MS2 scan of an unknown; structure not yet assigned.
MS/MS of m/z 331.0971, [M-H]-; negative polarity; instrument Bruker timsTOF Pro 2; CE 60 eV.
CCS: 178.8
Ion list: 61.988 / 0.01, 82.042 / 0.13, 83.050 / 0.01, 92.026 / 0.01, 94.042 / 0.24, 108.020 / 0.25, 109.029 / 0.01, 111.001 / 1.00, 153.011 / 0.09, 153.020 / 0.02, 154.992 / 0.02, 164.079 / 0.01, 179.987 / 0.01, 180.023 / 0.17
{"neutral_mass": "332.1040", "precursor_ion": "C16H16ClN4O2-", "fragments": "180.023 C9H7ClNO-; 153.011 C8H6ClO-; 111.001 C6H4Cl-; 108.020 C4H2N3O-; 94.042 C4H4N3-; 82.042 C3H4N3-", "formula": "C16H17ClN4O2", "rdbe": "10", "groups": "amide; benzene ring; piperidine; pyrazole; aryl chloride", "smiles": "O=C(Nc1cn[nH]c1)C1CCCN(C(=O)c2ccc(Cl)cc2)C1", "name": "1-(4-chlorobenzoyl)-N-(1H-pyrazol-4-yl)piperidine-3-carboxamide"}
